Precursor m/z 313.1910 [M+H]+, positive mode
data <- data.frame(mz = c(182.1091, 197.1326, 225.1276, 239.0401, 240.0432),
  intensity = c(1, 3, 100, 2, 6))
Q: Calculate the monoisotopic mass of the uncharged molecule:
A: 312.1838
Q: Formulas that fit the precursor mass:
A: C19H24N2O2 (-0.2 ppm), C16H28ClF3 (+1.8 ppm), C12H24N8S (-2.4 ppm); 13 CHNOPSFCl formulas within 5 ppm
Q: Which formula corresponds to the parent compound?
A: C19H24N2O2
Q: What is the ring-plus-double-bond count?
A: 9
Q: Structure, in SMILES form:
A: Cc1cc(C)cc(Oc2ccc(CNC(=O)C(C)N)cc2C)c1
Q: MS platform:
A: Orbitrap ID-X
Q: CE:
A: NCE 30%
